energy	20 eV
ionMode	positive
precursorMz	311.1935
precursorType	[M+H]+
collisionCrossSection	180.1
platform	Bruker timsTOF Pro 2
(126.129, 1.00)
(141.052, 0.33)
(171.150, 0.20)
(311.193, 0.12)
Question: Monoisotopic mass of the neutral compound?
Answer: 310.1857
Question: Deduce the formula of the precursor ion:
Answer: C17H25F2N2O+
Question: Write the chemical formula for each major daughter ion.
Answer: 171.150 C9H19N2O+, 141.052 C8H7F2+, 126.129 C8H16N+
Question: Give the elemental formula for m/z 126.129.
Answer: C8H16N+
Question: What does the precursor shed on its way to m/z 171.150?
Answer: C8H6F2
Question: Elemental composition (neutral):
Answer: C17H24F2N2O
Question: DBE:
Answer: 6
Question: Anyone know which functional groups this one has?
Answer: amide, primary amine, benzene ring, aryl fluoride
Question: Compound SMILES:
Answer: CC(NC(=O)C(N)CC1CCCCC1)c1ccc(F)c(F)c1
Question: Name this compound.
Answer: 2-amino-3-cyclohexyl-N-[1-(3,4-difluorophenyl)ethyl]propanamide
